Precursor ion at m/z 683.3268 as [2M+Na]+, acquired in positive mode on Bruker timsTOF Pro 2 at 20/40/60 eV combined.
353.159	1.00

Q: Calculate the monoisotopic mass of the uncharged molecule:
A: 330.1692
Q: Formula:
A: C17H22N4O3
Q: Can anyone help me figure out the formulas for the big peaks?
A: 353.159 C17H22N4NaO3+
